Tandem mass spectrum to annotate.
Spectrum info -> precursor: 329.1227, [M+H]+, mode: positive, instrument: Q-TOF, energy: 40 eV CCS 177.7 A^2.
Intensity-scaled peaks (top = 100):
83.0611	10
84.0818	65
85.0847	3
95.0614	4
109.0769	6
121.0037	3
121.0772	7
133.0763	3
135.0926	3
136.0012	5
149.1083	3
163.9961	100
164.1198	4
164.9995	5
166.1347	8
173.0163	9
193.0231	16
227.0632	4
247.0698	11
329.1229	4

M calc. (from [M+H]+): 329.1227 - 1.0073 = 328.1154 Da
Elemental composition C14H15F3N4O2 (+2.2 ppm, RDBE 8), picked from 59 formulas within 10 ppm.
My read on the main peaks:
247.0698 C10H10F3N2O2+, loss of C4H6N2
193.0231 C6H4F3N2O2+, loss of C8H12N2
163.9961 C5HF3NO2+, loss of C9H15N3
84.0818 C5H10N+, loss of C9H6F3N3O2; tetrahydropyridinium (piperidine type)
83.0611 C4H7N2+, loss of C10H9F3N2O2
Solution: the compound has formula C14H15F3N4O2 and SMILES FC(F)(F)c1nocc1C(=O)N1CCC(c2c[nH]nc2C)CC1.
